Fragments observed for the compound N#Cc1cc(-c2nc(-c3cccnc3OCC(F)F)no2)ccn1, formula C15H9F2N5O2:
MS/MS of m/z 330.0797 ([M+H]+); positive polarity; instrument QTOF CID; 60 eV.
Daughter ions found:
75.011 <0.032>; 76.019 <0.276>; 78.035 <0.026>; 103.030 <1.000>; 131.025 <0.122>; 136.028 <0.032>
